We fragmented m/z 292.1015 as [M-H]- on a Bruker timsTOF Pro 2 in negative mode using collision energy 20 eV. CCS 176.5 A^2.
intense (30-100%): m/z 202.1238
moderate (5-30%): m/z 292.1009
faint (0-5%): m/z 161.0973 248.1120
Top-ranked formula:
C15H19NO3S
Peak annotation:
248.1120 C14H18NOS-, 202.1238 C13H16NO-
Proposed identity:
3-[3-(4-methylphenyl)propanamido]thiolane-3-carboxylic acid
Enter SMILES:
c1cc(C)ccc1CCC(=O)NC1(C(=O)O)CCSC1
